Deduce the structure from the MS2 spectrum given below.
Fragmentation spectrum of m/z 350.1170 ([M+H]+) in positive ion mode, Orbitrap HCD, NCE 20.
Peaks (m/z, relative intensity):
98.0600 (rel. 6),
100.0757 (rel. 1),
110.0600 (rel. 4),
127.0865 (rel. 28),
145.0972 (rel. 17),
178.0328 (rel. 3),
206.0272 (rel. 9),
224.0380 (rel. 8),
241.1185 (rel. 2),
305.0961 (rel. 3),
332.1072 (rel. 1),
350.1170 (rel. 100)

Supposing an [M+H]+ ion, M works out to 350.1170 - 1.0073 = 349.1097 Da.
Of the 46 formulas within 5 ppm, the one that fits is C16H19N3O4S (+0.3 ppm, RDBE 9).
Can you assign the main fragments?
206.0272 C10H8NO2S+, loss of C6H12N2O2
145.0972 C6H13N2O2+, loss of C10H7NO2S
127.0865 C6H11N2O+, loss of C10H9NO3S
110.0600 C6H8NO+, loss of C10H12N2O3S
98.0600 C5H8NO+, loss of C11H12N2O3S
The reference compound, Cc1oc(-c2cccs2)nc1CC(=O)N1CCC(O)(C(N)=O)CC1, has the formula C16H19N3O4S.
